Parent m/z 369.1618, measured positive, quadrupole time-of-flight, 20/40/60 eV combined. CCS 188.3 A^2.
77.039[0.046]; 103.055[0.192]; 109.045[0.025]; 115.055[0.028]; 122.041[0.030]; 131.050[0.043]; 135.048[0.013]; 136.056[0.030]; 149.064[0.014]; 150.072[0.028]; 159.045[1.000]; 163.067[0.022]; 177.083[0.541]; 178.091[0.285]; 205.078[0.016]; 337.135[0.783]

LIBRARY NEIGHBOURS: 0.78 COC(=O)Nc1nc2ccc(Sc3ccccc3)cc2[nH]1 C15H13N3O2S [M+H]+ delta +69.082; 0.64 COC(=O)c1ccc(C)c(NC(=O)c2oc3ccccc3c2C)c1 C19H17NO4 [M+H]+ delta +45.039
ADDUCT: [M+H]+
FORMULA: C21H21FN2O3
FRAGMENTS: 337.135 C20H18FN2O2+; 178.091 C10H11FN2+; 177.083 C10H10FN2+; 136.056 C8H7FN+; 122.041 C7H5FN+
DIAGNOSTIC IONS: 109.045 = fluorobenzyl
GROUPS: amide, methoxy, aniline nitrogen, benzene ring, piperazine, furan, aryl fluoride
SMILES: COCc1c(C(=O)N2CCN(c3ccccc3F)CC2)oc2ccccc12
